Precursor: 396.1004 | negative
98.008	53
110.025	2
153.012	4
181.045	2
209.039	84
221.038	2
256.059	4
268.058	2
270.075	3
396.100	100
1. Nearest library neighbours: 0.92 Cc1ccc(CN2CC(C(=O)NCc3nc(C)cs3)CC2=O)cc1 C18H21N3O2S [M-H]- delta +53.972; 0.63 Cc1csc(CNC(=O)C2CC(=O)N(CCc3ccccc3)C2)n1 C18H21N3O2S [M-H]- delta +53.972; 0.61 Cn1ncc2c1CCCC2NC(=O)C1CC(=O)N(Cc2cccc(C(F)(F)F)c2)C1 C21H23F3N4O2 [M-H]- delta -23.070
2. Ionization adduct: [M-H]-
3. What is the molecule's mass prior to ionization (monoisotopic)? 397.1072
4. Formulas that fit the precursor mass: C18H18F3N3O2S (+1.2 ppm), C23H15N3O4 (+3.6 ppm), C15H16F5N3O4 (+4.0 ppm), C17H24N3O2PS2 (+7.4 ppm); 169 CHNOPSFCl formulas within 10 ppm
5. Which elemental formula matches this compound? C18H18F3N3O2S
6. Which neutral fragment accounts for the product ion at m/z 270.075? C5H6N2S
7. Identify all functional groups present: amide; lactam; benzene ring; thiazole; trifluoromethyl
8. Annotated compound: N-[(4-methyl-1,3-thiazol-2-yl)methyl]-5-oxo-1-{[3-(trifluoromethyl)phenyl]methyl}pyrrolidine-3-carboxamide
9. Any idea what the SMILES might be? Cc1csc(CNC(=O)C2CC(=O)N(Cc3cccc(C(F)(F)F)c3)C2)n1
10. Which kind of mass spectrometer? Bruker timsTOF Pro 2
11. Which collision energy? 20/40/60 eV combined
12. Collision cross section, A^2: 193.2
